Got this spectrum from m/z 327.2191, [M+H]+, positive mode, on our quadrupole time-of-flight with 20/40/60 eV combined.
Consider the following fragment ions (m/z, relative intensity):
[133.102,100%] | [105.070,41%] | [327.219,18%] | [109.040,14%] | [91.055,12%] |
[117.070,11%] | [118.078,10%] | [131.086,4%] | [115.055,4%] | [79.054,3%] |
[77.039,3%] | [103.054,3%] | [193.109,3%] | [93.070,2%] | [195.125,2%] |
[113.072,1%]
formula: C19H26N4O
smiles: c1nn(C)cc1C(=O)N1CCN(Cc2ccc(C(C)C)cc2)CC1
